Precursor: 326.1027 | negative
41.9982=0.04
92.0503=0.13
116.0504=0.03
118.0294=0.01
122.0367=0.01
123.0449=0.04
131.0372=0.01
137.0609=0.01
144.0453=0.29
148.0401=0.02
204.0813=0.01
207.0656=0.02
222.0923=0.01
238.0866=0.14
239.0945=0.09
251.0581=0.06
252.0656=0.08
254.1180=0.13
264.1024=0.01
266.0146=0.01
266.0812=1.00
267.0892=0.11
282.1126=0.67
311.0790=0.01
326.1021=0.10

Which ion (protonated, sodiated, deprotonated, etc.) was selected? [M-H]-. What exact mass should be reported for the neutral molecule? 327.1107. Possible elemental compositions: C18H17NO5 (-2.1 ppm), C11H14FN7O4 (+2.6 ppm), C8H19Cl2N9O (+3.1 ppm); 26 CHNOPSFCl formulas within 5 ppm. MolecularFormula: C18H17NO5. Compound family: Cinnamic acids and derivatives / Cinnamic acid amides. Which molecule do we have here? tranilast. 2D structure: COc1ccc(C=CC(=O)Nc2ccccc2C(=O)O)cc1OC. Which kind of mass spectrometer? Orbitrap ID-X. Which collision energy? NCE 30.
